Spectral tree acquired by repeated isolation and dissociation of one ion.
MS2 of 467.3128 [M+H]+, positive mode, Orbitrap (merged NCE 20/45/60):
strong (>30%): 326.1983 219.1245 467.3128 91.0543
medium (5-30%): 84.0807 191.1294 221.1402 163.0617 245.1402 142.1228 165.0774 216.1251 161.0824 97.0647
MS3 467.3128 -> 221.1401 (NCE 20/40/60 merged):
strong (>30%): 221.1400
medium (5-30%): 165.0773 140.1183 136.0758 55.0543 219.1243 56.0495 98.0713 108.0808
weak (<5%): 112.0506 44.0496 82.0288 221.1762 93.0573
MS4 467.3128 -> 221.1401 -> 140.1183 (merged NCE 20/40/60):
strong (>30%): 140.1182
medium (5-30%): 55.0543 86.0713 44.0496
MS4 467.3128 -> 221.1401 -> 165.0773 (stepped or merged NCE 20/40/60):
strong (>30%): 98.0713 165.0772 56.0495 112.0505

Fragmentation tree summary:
C26H39N6O2+ -(C15H22N2O)-> C11H17N4O+ -(C4H8)-> C7H9N4O+
formula	C26H38N6O2
smiles	CC(C)CNc1nc(N2CCN(CC3CCCOC3)CC2)ncc1C(=O)NCc1ccccc1
